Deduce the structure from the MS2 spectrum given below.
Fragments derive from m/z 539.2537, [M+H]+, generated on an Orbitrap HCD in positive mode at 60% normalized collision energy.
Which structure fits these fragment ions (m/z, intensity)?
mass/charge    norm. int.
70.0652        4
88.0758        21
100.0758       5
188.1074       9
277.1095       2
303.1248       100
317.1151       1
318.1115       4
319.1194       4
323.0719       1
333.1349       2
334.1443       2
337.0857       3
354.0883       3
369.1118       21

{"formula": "C28H35ClN6O3", "smiles": "COc1c(Nc2ncc(Cl)c(NC3C4C=CC(C4)C3C(N)=O)n2)ccc2c1CCC(N1CCOCC1)CC2"}
